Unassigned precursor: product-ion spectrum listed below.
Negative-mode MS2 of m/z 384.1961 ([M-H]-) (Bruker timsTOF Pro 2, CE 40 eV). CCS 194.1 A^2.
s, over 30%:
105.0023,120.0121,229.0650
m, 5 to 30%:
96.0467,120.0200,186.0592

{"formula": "C18H31N3O4S", "smiles": "O=C(NC1CCCN(S(=O)(=O)C2CC2)C1)N1CCCC(OC2CCC2)C1", "name": "3-cyclobutoxy-N-[(3R)-1-(cyclopropanesulfonyl)piperidin-3-yl]piperidine-1-carboxamide"}
